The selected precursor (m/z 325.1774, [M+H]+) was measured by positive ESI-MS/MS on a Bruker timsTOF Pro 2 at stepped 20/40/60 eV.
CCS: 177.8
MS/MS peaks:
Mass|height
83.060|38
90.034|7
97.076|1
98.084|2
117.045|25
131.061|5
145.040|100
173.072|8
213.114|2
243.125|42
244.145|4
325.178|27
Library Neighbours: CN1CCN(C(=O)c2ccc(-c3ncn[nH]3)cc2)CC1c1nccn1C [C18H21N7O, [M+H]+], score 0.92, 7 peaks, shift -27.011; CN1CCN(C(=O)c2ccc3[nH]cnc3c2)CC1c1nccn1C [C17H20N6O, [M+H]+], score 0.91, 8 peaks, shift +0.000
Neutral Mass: 324.1699
Formula: C17H20N6O
Fragments: 243.125 C13H15N4O+, 173.072 C10H9N2O+, 145.040 C8H5N2O+, 117.045 C7H5N2+, 83.060 C4H7N2+
Groups: amide; tertiary amine; benzene ring; piperazine; imidazole; pyrazole
Smiles: c12ccc(C(=O)N3CCN(C)C(c4nccn4C)C3)cc1cn[nH]2
